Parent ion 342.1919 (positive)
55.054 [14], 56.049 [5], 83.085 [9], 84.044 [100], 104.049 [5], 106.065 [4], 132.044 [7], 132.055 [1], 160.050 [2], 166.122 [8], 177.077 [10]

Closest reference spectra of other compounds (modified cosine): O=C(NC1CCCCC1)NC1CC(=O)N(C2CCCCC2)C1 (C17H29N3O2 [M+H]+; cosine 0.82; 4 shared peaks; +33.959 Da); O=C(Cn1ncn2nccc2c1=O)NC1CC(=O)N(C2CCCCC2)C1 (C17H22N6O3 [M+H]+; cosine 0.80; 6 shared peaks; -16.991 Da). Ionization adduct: [M+H]+. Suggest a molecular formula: C18H23N5O2. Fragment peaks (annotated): 177.077 C8H9N4O+, 166.122 C10H16NO+, 106.065 C7H8N+, 104.049 C7H6N+, 84.044 C4H6NO+, 83.085 C6H11+, 56.049 C3H6N+, 55.054 C4H7+. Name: N-(1-cyclohexyl-5-oxopyrrolidin-3-yl)-1-methyl-1H-1,2,3-benzotriazole-5-carboxamide. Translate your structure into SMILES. N(C(=O)c1ccc2c(c1)nnn2C)C1CC(=O)N(C2CCCCC2)C1. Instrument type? Orbitrap ID-X. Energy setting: 60% (normalized).
